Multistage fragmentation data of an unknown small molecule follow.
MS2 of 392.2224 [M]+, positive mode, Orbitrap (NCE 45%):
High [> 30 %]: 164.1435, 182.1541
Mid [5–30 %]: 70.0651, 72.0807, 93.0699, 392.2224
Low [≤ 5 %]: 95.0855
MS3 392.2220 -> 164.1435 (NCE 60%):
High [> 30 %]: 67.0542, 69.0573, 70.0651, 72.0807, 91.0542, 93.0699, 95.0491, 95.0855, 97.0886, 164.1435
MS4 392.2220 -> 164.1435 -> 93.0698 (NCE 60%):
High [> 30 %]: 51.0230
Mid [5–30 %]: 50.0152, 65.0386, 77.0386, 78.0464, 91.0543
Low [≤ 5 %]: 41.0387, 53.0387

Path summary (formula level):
C25H30NO3+ -(C14H12O3)-> C11H18N+ -(C4H9N)-> C7H9+
What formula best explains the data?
C25H30NO3+
What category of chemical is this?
Benzenoids > Benzene and substituted derivatives > Diphenylmethanes
Structure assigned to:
Trospium
Translate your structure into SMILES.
O=C(OC1CC2CCC(C1)[N+]21CCCC1)C(O)(c1ccccc1)c1ccccc1
